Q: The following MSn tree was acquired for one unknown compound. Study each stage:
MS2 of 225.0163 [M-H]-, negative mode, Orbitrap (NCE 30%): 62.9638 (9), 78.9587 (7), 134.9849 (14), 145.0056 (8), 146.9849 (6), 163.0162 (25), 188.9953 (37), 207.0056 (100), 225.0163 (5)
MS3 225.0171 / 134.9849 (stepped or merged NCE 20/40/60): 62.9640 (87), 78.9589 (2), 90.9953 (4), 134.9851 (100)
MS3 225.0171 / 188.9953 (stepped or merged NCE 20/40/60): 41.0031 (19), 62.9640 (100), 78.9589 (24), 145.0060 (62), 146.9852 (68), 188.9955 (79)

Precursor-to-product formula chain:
C6H10O7P-, minus C3H6O3 gives C3H4O4P-
C6H10O7P-, minus H4O2 gives C6H6O5P-
1. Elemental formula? C6H11O7P
2. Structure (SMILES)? O=C(O)CCC(CP(=O)(O)O)C(=O)O
